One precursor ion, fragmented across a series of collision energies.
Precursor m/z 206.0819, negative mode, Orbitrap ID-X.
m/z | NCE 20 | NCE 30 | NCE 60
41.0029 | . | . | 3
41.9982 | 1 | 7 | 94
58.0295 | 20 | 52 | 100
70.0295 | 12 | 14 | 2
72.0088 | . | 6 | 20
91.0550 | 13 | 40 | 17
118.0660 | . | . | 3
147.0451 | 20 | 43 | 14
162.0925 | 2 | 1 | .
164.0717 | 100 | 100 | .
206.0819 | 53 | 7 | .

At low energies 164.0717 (C9H10NO2-) dominates the spectrum; 58.0295 (C2H4NO-) does so at high energies.
- What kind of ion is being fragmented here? [M-H]-
- Assign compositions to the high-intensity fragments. 164.0717 C9H10NO2-; 147.0451 C9H7O2-; 91.0550 C7H7-; 72.0088 C2H2NO2-; 70.0295 C3H4NO-; 58.0295 C2H4NO-; 41.9982 CNO-
- Molecular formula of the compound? C11H13NO3
- Class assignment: Carboxylic acids and derivatives / Amino acids, peptides, and analogues
- Biosynthetic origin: Amino acids and Peptides; Small peptides
- Common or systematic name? N-Acetyl-DL-phenylalanine
- Give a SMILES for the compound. CC(=O)NC(Cc1ccccc1)C(=O)O
